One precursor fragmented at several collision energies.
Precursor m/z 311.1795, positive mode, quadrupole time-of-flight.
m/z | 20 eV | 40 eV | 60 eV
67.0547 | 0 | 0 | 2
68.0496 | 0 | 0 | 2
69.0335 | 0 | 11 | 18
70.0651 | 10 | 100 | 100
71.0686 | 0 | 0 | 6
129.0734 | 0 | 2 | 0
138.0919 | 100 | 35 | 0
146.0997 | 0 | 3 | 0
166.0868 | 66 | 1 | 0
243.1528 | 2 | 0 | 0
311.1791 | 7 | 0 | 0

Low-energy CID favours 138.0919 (C8H12NO+), whereas high-energy CID favours 70.0651 (C4H8N+).
1. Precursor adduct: [M+H]+
2. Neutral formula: C16H26N2O2S
3. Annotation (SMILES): CCSC1CCCC1NC(=O)C1CCCN1C(=O)C1CC1
